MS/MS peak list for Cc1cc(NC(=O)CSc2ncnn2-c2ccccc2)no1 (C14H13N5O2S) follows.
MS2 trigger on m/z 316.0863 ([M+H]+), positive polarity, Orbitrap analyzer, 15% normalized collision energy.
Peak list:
• mz:99.0551 | rel:0.02 | label:C4H7N2O+
• mz:178.0432 | rel:0.02 | label:C8H8N3S+
• mz:190.0432 | rel:0.17 | label:C9H8N3S+
• mz:208.0538 | rel:0.09
• mz:218.0381 | rel:1.00 | label:C10H8N3OS+
• mz:316.0861 | rel:0.26 | label:C14H14N5O2S+
